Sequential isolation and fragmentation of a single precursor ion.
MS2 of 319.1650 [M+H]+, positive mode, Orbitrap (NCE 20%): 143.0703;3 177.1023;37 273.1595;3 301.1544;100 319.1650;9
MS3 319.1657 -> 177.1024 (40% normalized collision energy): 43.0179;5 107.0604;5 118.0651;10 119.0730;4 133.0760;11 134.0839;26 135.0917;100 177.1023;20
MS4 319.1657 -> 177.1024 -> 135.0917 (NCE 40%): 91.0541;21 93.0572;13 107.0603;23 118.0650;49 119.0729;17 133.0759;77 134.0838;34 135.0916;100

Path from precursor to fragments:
C17H23N2O4+ -(C7H10O3)-> C10H13N2O+ -(C2H2O)-> C8H11N2+
Question: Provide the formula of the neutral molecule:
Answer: C17H22N2O4
Question: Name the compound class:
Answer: Indoles and derivatives
Question: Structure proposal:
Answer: CC(=O)N1CCc2cc(NC(=O)CC(C)(C)CC(=O)O)ccc21
